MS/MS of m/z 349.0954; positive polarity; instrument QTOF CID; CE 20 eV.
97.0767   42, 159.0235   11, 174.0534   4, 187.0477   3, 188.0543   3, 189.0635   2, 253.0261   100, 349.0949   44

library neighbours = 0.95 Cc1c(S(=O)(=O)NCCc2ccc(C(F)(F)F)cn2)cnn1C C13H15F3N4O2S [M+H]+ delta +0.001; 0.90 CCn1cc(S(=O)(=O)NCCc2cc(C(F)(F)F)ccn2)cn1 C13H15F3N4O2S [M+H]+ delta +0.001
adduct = [M+H]+
neutral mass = 348.0868
formula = C13H15F3N4O2S
fragments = 253.0261 C8H8F3N2O2S+; 174.0534 C8H7F3N+; 97.0767 C5H9N2+
smiles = CCn1cc(S(=O)(=O)NCCc2ccc(C(F)(F)F)cn2)cn1
